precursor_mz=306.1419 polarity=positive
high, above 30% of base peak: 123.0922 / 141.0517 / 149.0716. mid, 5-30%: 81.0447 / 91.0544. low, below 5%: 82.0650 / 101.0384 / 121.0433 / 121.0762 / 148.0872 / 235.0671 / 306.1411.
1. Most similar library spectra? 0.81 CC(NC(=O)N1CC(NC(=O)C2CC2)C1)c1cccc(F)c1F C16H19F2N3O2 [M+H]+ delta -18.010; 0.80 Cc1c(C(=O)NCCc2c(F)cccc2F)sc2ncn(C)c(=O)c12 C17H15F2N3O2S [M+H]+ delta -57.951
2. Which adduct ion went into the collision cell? [M+H]+
3. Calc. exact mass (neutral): 305.1340
4. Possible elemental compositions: C16H17F2N3O (+2.1 ppm), C14H22F2NO2P (-3.3 ppm), C11H23F3NO3P (-7.0 ppm), C12H23ClF3NO2 (-7.6 ppm); 26 CHNOPSFCl formulas within 10 ppm
5. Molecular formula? C16H17F2N3O
6. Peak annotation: 149.0716 C8H9N2O+; 141.0517 C8H7F2+; 123.0922 C7H11N2+
7. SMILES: O=C(NCc1ccc(C(F)F)cc1)c1cnn2c1CCCC2
8. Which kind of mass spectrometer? Bruker timsTOF Pro 2
9. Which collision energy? 40 eV
10. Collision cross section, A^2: 179.7
